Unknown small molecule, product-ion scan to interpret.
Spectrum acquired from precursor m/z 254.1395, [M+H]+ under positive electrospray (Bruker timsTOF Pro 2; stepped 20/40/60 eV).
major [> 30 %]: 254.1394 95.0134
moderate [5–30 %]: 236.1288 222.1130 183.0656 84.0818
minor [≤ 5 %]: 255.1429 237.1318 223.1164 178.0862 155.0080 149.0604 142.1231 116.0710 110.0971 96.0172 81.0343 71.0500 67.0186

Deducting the [M+H]+ adduct from the precursor gives 254.1395 - 1.0073 = 253.1322 Da.
10 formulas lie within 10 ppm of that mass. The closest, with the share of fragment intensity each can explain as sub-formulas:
C13H19NO4 +3.2 ppm, 85%
C11H21F2NOS +4.1 ppm, 29%
C7H20N5O3P +7.3 ppm, 60%
Highest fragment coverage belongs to C13H19NO4, which deviates by +3.2 ppm and has RDBE 5.
Taking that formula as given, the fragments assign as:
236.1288 C13H18NO3+, loss of water (H2O)
222.1130 C12H16NO3+, loss of methanol (CH4O)
183.0656 C9H11O4+, loss of C4H9N
95.0134 C5H3O2+, loss of C8H17NO2
84.0818 C5H10N+, loss of C8H10O4
Structure: COCC1CN(C(=O)c2ccoc2)CC(C)(C)O1 (C13H19NO4).
